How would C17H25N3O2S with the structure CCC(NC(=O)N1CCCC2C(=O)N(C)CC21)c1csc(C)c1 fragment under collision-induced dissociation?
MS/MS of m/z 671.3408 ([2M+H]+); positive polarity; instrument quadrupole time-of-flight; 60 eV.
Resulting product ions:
**strong (above 30% of base peak)** 139.0579 155.1187
**medium (5-30%)** 111.0265 181.0976 124.0762 198.1245
**weak (below 5%)** 138.0957
CCS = 248.6
